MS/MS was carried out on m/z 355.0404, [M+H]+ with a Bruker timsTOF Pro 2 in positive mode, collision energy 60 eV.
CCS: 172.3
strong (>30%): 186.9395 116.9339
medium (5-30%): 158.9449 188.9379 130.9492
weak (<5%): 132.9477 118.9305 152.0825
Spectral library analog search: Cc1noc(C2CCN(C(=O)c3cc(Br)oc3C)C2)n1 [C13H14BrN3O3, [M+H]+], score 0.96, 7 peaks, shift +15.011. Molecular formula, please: C13H15BrN4O3. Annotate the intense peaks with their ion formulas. 186.9395 C6H4BrO2+, 158.9449 C5H4BrO+, 116.9339 C3H2Br+. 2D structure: Cc1oc(Br)cc1C(=O)N1CCCCC1c1nc(=O)[nH][nH]1.
